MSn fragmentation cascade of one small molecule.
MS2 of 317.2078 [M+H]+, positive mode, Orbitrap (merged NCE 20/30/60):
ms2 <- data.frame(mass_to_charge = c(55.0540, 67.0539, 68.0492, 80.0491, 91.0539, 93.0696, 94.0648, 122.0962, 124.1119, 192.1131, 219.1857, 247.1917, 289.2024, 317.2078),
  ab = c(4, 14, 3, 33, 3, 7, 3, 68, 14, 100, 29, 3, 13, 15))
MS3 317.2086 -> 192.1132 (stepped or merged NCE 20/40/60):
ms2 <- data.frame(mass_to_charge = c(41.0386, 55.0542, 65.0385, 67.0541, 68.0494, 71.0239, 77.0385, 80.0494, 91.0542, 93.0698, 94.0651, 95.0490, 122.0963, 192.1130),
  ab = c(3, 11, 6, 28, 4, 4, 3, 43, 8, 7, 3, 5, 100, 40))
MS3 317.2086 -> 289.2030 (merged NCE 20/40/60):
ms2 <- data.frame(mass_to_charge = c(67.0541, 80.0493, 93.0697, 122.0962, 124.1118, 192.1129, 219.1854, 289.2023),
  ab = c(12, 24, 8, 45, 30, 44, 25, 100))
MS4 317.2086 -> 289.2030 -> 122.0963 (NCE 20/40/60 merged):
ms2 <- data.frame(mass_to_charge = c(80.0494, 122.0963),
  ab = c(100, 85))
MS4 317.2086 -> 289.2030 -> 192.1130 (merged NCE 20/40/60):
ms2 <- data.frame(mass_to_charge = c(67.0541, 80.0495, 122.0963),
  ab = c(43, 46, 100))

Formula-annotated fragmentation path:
C16H25N6O+ -(C6H11N3)-> C10H14N3O+
C16H25N6O+ -(N2)-> C16H25N4O+ -(C8H13N3O)-> C8H12N+
C16H25N6O+ -(N2)-> C16H25N4O+ -(C6H11N)-> C10H14N3O+
Question: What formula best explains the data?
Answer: C16H24N6O
Question: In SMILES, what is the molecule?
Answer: CC(C)(C)c1cn(C2CC3CCC(C2)N3Cc2nnco2)nn1
